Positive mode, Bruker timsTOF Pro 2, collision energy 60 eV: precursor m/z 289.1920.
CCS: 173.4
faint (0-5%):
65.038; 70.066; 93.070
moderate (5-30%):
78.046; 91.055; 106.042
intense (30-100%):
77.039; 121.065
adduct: [M+H]+
formula: C17H24N2O2
smiles: COc1ccc(CN(C(=O)CC2(N)CCC2)C2CC2)cc1
